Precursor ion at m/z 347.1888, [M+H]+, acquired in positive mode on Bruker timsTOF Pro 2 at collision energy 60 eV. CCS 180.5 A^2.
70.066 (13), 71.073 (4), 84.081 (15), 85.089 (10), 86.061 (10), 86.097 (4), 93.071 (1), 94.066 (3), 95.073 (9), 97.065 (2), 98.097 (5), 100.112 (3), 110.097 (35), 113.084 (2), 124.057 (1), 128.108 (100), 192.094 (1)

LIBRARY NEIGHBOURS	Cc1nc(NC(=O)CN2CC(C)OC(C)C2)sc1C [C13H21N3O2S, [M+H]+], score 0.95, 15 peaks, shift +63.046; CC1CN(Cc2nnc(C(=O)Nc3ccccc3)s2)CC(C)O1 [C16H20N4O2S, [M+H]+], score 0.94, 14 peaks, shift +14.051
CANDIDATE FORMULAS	C20H27ClN2O (+1.0 ppm), C18H23FN4O2 (+2.9 ppm), C10H22N10O4 (-3.0 ppm), C21H22N4O (+6.2 ppm); 42 CHNOPSFCl formulas within 10 ppm
FORMULA	C18H23FN4O2
FRAGMENTS	128.108 C7H14NO+; 110.097 C7H12N+; 86.061 C4H8NO+; 84.081 C5H10N+; 70.066 C4H8N+
SMILES	c1c(C)nn(-c2ccc(F)cc2)c1NC(=O)CN1CC(C)OC(C)C1
